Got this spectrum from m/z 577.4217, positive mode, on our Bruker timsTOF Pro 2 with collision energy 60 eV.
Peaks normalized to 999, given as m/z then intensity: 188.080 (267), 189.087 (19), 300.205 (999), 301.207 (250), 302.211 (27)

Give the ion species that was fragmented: [2M+Na]+
MolecularFormula: C16H27N3O
Connectivity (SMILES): N1(C(=O)c2ccn(C(C)C)n2)CC(C(C)C)C1C(C)C
